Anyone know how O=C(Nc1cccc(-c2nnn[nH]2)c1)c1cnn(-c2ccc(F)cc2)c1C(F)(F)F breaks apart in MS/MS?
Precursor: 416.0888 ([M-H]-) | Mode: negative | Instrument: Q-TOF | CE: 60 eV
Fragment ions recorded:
    159.0354,100
    205.0226,63
    235.0685,60
    177.0327,33
    226.0421,33
    170.0421,27
    249.0285,26
    182.0217,22
    271.0543,22
    160.0133,20
    197.0400,20
    215.0609,20
    103.0420,19
    202.0289,19
    110.0406,19
    138.0109,18
Ion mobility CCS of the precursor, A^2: 213.5
